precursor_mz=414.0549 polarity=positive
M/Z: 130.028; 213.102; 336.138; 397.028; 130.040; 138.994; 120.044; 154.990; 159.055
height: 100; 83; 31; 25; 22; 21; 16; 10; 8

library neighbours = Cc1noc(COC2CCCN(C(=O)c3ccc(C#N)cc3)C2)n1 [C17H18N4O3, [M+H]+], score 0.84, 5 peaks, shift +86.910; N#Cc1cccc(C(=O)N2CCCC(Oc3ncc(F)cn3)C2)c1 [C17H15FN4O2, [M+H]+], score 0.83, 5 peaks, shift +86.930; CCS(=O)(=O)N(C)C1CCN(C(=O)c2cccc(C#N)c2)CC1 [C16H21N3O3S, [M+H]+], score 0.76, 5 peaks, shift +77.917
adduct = [M+NH4]+
candidate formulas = C10H13Cl2F3N4O5 (-1.1 ppm), C13H17ClN2O6S2 (-1.5 ppm), C13H14ClFN2O7S (+4.2 ppm), C12H14FN2O8PS (+4.6 ppm), C14H13ClN6O2S2 (-4.8 ppm); 120 CHNOPSFCl formulas within 5 ppm
formula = C13H17ClN2O6S2
fragments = 397.028 C13H18ClN2O6S2+; 154.990 C7H4ClO2+; 138.994 C7H4ClO+
smiles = CS(=O)(=O)N1CCCN(S(=O)(=O)c2cc(Cl)cc(C(=O)O)c2)CC1
instrument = Orbitrap ID-X, MSn scans merged into one pseudo-MS2
collision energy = stepped or merged NCE 15/20/40/60
